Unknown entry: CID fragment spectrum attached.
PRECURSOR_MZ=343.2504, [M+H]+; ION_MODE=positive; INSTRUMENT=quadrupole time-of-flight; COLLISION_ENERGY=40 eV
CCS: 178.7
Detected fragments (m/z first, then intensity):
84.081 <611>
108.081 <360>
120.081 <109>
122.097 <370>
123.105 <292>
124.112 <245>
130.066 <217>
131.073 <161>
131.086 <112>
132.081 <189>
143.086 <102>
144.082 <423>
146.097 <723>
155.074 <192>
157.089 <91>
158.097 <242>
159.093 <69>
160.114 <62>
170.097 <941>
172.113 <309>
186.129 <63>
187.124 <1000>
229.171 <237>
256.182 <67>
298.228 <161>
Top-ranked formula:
C20H30N4O
What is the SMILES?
CC1CC(Nc2cccc(CN3CCCC3C(N)=O)c2)CN1C1CC1
